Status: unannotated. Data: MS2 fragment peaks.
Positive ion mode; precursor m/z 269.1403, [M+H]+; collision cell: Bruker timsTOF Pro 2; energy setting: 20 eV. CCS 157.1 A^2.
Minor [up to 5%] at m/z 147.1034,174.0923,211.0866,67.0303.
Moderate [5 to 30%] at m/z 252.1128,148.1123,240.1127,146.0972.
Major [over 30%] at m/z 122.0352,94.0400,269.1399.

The [M+H]+ assignment implies a neutral mass of 269.1403 - 1.0073 = 268.1330 Da.
How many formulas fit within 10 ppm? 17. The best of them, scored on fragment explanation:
C7H18ClFN8 +1.2 ppm, 69%
C12H17FN4O2 -2.0 ppm, 100%
C15H16N4O +2.3 ppm, 100%
C13H21N2O2P -3.9 ppm, 66%
Fragment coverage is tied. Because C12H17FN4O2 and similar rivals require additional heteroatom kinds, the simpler C15H16N4O is chosen (+2.3 ppm; RDBE 10).
Can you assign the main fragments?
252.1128 C15H14N3O+, loss of ammonia (H3N)
240.1127 C14H14N3O+, loss of CH3N
148.1123 C10H14N+, loss of C5H3N3O
122.0352 C5H4N3O+, loss of C10H13N
94.0400 C4H4N3+, loss of C11H13NO
Fragment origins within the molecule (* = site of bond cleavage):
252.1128 *c1nccnc1C(=O)N1CCCc2ccc(C)cc21
240.1127 *c1ccc2c(c1)N(C(=O)c1nccnc1*)CCC2
148.1123 *N1CCCc2ccc(C)cc21
122.0352 *C(=O)c1nccnc1N
Assigned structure Cc1ccc2c(c1)N(C(=O)c1nccnc1N)CCC2; molecular formula C15H16N4O.
